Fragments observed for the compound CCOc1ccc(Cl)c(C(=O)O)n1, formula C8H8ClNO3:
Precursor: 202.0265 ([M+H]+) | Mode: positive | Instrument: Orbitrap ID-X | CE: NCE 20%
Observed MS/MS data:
127.9895 Th / 59 (C5H3ClNO+)
146.0001 Th / 44 (C5H5ClNO2+)
156.0208 Th / 18 (C7H7ClNO+)
166.0050 Th / 5 (C8H5ClNO+)
173.9952 Th / 9 (C6H5ClNO3+)
184.0158 Th / 8 (C8H7ClNO2+)
202.0265 Th / 100 (C8H9ClNO3+)
